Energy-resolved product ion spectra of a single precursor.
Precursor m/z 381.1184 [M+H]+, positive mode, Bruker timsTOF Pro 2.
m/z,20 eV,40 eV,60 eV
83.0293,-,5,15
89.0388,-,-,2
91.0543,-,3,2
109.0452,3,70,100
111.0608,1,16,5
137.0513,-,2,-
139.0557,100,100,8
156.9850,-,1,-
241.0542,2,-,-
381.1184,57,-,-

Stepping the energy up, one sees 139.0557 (C8H8FO+) lose its lead to 109.0452 (C7H6F+).
Exercise: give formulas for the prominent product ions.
139.0557 C8H8FO+, 111.0608 C7H8F+, 109.0452 C7H6F+, 83.0293 C5H4F+
Neutral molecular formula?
C19H19ClF2N2O2
Annotated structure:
COc1ccc(F)cc1CN1CCN(C(=O)c2ccc(Cl)cc2F)CC1
